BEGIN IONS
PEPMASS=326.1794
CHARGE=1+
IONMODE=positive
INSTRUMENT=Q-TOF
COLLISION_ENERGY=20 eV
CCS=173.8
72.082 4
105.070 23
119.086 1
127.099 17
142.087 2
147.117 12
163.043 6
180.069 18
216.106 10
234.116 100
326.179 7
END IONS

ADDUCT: [M+H]+
FORMULA: C17H27NO3S
SMILES: CCCS(=O)(=O)C(C)C(=O)NCC(C)(C)c1ccccc1C
